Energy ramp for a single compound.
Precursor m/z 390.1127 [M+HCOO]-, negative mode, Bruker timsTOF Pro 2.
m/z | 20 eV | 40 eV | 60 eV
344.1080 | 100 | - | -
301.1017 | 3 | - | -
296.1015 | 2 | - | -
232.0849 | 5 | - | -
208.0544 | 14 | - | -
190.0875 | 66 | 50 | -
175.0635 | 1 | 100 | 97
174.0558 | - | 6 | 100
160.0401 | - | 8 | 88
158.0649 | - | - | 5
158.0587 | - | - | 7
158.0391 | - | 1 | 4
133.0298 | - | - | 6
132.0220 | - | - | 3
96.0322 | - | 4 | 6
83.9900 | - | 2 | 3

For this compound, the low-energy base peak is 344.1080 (C17H18N3O3S-) and the high-energy base peak is 174.0558 (C10H8NO2-).
Main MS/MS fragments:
344.1080 C17H18N3O3S-; 190.0875 C11H12NO2-; 174.0558 C10H8NO2-
Which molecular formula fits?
C17H19N3O3S
Molecule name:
3-[1-(7-methoxy-1-benzofuran-2-yl)ethyl]-1-[1-(1,3-thiazol-2-yl)ethyl]urea
What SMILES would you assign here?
c12oc(C(C)NC(=O)NC(C)c3nccs3)cc1cccc2OC
